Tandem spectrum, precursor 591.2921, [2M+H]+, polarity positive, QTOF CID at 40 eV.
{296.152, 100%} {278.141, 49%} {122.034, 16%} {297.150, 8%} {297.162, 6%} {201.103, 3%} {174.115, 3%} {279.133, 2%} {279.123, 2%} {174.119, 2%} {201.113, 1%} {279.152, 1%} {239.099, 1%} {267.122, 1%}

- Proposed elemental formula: C16H17N5O
- Elemental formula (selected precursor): C32H35N10O2+
- Which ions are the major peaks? 296.152 C16H18N5O+, 278.141 C16H16N5+, 201.103 C12H13N2O+, 122.034 C5H4N3O+
- Resolved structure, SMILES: CCCn1ccc2cc(NC(=O)c3nccnc3N)ccc21
